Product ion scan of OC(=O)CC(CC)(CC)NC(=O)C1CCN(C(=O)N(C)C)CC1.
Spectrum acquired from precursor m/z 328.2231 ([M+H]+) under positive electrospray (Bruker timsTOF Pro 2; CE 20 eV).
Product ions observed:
strong (>30%): 111.0920 [C6H11N2+] 155.0819 [C7H11N2O2+] 328.2236 [C16H30N3O4+]
medium (5-30%): 111.0807 [C7H11O+] 129.0915 [C7H13O2+] 137.0714 [C7H9N2O+] 182.1294 [C9H16N3O+] 183.1133 [C9H15N2O2+]
weak (<5%): 83.0857 [C6H11+] 283.1646 [C14H23N2O4+]
CCS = 174.7
